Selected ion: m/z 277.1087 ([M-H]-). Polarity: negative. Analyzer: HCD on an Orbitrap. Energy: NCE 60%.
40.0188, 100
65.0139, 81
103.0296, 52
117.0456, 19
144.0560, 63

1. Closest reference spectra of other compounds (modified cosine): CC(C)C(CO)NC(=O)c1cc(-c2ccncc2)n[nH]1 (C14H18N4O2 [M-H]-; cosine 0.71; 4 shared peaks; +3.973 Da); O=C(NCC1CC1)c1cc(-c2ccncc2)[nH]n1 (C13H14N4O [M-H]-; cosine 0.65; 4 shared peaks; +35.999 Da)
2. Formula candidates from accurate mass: C8H18N6O3S (-0.5 ppm), C8H15F5N4O (-2.3 ppm), C16H14N4O (-2.8 ppm); 11 CHNOPSFCl formulas within 5 ppm
3. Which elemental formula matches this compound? C16H14N4O
4. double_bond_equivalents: 12
5. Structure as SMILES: O=C(NCc1ccccc1)c1cc(-c2ccncc2)n[nH]1
